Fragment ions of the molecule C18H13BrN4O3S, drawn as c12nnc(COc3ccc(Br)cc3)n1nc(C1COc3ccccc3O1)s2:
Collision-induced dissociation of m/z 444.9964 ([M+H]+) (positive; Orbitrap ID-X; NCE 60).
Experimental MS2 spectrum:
56.979 (60) | 70.995 (109) | 83.990 (845) | 131.015 (47) | 135.044 (194) |
166.031 (999) | 186.066 (46) | 274.053 (95)
